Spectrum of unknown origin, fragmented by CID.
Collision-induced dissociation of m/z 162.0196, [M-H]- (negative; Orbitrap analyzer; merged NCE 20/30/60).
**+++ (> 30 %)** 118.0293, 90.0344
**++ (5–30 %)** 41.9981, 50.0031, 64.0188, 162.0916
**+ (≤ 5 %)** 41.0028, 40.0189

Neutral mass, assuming [M-H]-: 162.0196 + 1.0073 = 163.0269 Da.
Filtering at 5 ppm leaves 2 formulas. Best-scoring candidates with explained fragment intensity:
C8H5NO3 -0.4 ppm, 100%
C6H7F2NS +0.9 ppm, 49%
Fragment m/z 118.0293 (C7H4NO-) is derivable from C8H5NO3 only; C6H7F2NS lacks the atoms for it.
Formula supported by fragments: C8H5NO3, -0.4 ppm, RDBE 7.
Main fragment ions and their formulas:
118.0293 C7H4NO-, loss of carbon dioxide (CO2)
90.0344 C6H4N-, loss of C2O3
Cleaved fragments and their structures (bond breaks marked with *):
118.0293 *c1onc2ccccc12
Output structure O=C(O)c1onc2ccccc12, formula C8H5NO3.
